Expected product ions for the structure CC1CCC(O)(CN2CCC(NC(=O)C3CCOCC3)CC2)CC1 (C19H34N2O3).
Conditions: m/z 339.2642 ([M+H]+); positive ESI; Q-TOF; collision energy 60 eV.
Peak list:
mz,intensity
67.0547,100
109.1020,76
85.0652,74
182.1184,53
81.0701,50
112.0764,47
70.0655,38
84.0813,30
79.0546,29
107.0864,28
82.0659,25
96.0813,24
